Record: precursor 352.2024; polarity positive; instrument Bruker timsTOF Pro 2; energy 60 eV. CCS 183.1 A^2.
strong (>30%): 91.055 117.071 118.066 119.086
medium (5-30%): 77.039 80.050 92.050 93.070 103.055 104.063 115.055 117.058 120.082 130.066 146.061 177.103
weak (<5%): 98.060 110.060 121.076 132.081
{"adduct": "[M+H]+", "neutral_mass": "351.1947", "precursor_ion": "C21H26N3O2+", "fragments": "119.086 C9H11+, 118.066 C8H8N+, 91.055 C7H7+", "diagnostic_ions": "91.055 = benzyl/tropylium, 77.039 = phenyl", "formula": "C21H25N3O2", "rdbe": "11", "groups": "amide; lactam; benzene ring; pyridine", "smiles": "CCc1ccccc1CC(=O)NCC1CC(=O)N(C)C1c1cccnc1"}
